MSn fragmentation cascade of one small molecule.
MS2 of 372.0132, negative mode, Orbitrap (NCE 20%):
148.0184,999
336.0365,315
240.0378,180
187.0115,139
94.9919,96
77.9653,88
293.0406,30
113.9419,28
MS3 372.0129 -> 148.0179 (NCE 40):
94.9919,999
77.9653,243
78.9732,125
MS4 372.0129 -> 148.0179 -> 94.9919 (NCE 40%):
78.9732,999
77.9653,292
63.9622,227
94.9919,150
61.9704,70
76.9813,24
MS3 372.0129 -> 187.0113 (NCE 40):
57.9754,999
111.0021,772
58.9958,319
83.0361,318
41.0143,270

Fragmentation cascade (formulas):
C8H15ClN7O2S3- -(C5H9ClN4S2)-> C3H6N3O2S- -(C3H3N)-> H3N2O2S-
C8H15ClN7O2S3- -(C3H8ClN3O2S)-> C5H7N4S2-
ADDUCT	[M+Cl]-
FORMULA	C8H15N7O2S3
CLASS	Organoheterocyclic compounds > Azoles > Thiazoles
SMILES	NC(N)=Nc1nc(CSCCC(N)=NS(N)(=O)=O)cs1
NAME	famotidine
